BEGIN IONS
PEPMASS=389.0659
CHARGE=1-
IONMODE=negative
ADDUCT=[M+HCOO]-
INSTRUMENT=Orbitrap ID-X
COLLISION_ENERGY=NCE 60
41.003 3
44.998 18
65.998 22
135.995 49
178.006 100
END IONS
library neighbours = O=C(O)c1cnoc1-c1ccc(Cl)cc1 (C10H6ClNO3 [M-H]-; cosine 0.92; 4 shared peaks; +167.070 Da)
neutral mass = 344.0676
formula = C16H13ClN4O3
fragments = 65.998 C3NO-
groups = amide; benzene ring; aryl chloride
smiles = Cn1nc(C(=O)NCc2cc(-c3ccc(Cl)cc3)on2)ccc1=O
